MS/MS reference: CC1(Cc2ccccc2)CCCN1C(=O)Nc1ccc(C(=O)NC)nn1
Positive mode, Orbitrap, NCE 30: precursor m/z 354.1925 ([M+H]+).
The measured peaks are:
Large [>30%]: 153.077	202.122. Medium [5-30%]: 176.143	179.056. Small [<5%]: 84.081	91.054	354.192.
